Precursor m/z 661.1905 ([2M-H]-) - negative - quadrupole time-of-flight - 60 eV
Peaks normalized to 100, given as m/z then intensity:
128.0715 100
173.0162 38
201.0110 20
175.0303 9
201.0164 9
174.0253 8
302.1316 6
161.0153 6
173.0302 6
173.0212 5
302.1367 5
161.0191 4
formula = C16H17N3O3S
smiles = O=C(O)C1CCN(C(=O)CSc2ncnc3ccccc23)CC1
name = 1-[2-(quinazolin-4-ylsulfanyl)acetyl]piperidine-4-carboxylic acid
